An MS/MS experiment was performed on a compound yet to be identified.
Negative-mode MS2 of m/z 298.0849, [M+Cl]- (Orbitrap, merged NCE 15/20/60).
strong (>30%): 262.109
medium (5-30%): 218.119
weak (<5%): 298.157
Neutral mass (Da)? 263.1158
Deduce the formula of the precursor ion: C14H17ClNO4-
Assign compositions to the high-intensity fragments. 262.109 C14H16NO4-; 218.119 C13H16NO2-
Any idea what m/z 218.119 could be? C13H16NO2-
Neutral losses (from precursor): ClH (hydrogen chloride) to 262.109
What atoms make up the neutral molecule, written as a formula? C14H17NO4
Number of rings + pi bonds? 7
What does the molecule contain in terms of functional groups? carboxylic acid, amide, benzene ring
Can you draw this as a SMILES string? CC1(C)OCCC1NC(=O)c1ccc(C(=O)O)cc1
